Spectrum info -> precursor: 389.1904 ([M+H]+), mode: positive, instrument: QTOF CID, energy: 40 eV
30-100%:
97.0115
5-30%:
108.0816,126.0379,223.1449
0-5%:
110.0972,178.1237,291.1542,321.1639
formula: C21H28N2O3S
precursor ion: C21H29N2O3S+
fragments: 223.1449 C12H19N2O2+; 126.0379 C6H8NS+; 110.0972 C7H12N+; 108.0816 C7H10N+; 97.0115 C5H5S+
smiles: C1CC2(CCN1C(=O)C1CC1)CC2N(Cc1ccsc1)C(=O)C1CCCO1
